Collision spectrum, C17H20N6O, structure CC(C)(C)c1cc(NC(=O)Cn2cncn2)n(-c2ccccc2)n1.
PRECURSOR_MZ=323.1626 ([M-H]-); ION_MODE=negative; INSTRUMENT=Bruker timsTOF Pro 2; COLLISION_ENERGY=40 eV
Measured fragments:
# ProductMz;Intensity
68.026;52
80.026;12
82.042;35
92.050;2
108.021;100
214.135;94
224.084;36
240.114;32
307.132;20
323.165;100
Ion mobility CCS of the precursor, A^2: 186.1
